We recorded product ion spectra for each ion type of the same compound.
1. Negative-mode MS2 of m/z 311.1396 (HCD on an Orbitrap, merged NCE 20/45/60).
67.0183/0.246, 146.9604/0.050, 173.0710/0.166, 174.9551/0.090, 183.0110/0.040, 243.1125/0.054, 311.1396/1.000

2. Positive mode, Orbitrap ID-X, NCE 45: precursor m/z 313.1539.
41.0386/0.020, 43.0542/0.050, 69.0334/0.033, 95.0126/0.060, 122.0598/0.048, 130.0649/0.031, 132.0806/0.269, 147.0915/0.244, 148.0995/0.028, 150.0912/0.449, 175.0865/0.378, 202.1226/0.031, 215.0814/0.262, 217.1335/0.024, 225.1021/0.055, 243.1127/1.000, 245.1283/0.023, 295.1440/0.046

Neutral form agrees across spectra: 312.1469 from 311.1396 as [M-H]-; 312.1466 from 313.1539 as [M+H]+.
- Give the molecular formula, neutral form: C18H20N2O3
- Which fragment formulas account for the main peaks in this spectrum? from the [M-H]- precursor, 243.1125 C14H15N2O2-, 173.0710 C10H9N2O-, 67.0183 C4H3O-
- Deduced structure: CC(C)C(=O)N1CCCc2ccc(NC(=O)c3ccco3)cc21
